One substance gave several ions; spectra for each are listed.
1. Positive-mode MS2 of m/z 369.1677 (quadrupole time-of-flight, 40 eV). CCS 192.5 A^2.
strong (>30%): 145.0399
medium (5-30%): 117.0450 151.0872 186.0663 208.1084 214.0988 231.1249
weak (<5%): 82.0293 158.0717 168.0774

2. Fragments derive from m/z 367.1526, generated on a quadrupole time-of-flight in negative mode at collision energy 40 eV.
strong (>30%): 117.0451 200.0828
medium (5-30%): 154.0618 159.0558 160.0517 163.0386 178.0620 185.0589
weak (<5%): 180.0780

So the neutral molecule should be 368.1604 from 369.1677 as [M+H]+, 368.1599 from 367.1526 as [M-H]-.
Which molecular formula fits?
C18H20N6O3
Annotate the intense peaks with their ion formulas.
from the [M-H]- precursor, 200.0828 C11H10N3O-; 178.0620 C8H8N3O2-; 160.0517 C8H6N3O-; 159.0558 C9H7N2O-; 117.0451 C7H5N2-
Q: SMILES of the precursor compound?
Cn1c(N2CCC(NC(=O)c3ccn4nccc4c3)C2)cc(=O)n(C)c1=O
